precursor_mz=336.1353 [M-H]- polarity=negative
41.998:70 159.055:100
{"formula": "C19H19N3O3", "fragments": "41.998 CNO-", "diagnostic_ions": "41.998 = cyanate", "rdbe": "12", "smiles": "O=C(Cc1n[nH]c(=O)c2ccccc12)NC(CO)Cc1ccccc1", "instrument": "Orbitrap ID-X", "collision_energy": "60% (normalized)"}
